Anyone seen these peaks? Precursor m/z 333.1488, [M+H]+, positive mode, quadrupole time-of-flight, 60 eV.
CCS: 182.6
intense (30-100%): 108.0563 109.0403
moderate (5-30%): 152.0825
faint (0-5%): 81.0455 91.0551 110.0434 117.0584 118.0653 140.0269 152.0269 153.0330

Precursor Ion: C17H22ClN4O+
Fragments: 152.0825 C7H10N3O+, 152.0269 C8H7ClN+, 140.0269 C7H7ClN+, 109.0403 C5H5N2O+, 108.0563 C5H6N3+
Formula: C17H21ClN4O
Smiles: Cc1cc(C(=O)N2CCN(c3ccc(Cl)cc3)CC2(C)C)[nH]n1
Name: 4-(4-chlorophenyl)-2,2-dimethyl-1-(3-methyl-1H-pyrazole-5-carbonyl)piperazine
